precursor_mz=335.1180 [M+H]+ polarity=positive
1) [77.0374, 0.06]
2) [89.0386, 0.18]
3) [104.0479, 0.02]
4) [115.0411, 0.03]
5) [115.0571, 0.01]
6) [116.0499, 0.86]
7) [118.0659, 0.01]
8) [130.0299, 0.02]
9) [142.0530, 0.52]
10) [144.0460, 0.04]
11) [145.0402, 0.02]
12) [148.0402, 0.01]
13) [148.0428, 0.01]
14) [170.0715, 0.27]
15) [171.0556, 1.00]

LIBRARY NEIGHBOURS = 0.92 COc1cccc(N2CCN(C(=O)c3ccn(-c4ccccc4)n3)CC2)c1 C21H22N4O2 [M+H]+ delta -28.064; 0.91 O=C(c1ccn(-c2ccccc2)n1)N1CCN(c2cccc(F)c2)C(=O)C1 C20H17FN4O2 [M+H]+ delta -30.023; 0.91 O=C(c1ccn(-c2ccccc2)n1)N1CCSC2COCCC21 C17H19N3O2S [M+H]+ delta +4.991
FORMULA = C15H18N4O3S
DIAGNOSTIC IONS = 77.0374 = phenyl
RDBE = 9
SMILES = C(=O)(NCCN1CCCS1(=O)=O)c1ccn(-c2ccccc2)n1
INSTRUMENT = Bruker timsTOF Pro 2
COLLISION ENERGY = 60 eV
CCS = 177.1
